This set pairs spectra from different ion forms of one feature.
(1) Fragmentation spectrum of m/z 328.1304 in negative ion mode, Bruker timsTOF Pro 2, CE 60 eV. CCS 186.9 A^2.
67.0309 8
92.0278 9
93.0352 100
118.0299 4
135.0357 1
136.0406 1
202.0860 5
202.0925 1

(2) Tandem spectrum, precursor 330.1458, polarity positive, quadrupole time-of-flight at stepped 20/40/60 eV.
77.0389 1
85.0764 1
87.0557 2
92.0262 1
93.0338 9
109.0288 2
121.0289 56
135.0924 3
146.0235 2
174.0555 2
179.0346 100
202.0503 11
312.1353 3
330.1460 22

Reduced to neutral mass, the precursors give 329.1377 from 328.1304 as [M-H]-; 329.1385 from 330.1458 as [M+H]+.
1. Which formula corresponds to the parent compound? C17H19N3O4
2. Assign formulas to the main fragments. from the [M+H]+ precursor, 202.0503 C11H8NO3+, 179.0346 C9H7O4+, 121.0289 C7H5O2+, 93.0338 C6H5O+
3. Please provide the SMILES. OC(=O)COc1ccc(C(=O)NC2CCCC2n2cccn2)cc1
